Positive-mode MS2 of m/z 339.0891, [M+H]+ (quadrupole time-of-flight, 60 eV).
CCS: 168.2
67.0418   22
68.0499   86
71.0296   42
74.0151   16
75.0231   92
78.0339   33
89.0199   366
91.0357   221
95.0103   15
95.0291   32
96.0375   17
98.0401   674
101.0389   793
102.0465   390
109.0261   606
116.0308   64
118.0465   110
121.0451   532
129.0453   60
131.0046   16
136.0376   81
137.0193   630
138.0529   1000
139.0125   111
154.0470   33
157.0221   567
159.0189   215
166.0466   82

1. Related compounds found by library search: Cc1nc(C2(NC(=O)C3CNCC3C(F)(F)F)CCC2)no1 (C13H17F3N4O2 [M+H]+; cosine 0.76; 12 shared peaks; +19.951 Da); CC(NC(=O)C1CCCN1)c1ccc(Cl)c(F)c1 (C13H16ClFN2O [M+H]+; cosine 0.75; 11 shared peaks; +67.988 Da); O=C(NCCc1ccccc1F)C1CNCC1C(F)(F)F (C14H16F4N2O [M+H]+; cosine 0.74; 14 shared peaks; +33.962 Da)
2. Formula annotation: C14H15ClF4N2O
3. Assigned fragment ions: 138.0529 C5H7F3N+, 101.0389 C8H5+, 98.0401 C5H5FN+
4. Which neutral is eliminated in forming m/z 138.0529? C9H9ClFNO
5. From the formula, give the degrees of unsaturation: 6
6. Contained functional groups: amide, secondary amine, benzene ring, pyrrolidine, trifluoromethyl, aryl fluoride, aryl chloride
7. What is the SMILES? O=C(NCCc1ccc(F)cc1Cl)C1CNCC1C(F)(F)F
8. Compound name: (3S,4S)-N-[2-(2-chloro-4-fluorophenyl)ethyl]-4-(trifluoromethyl)pyrrolidine-3-carboxamide
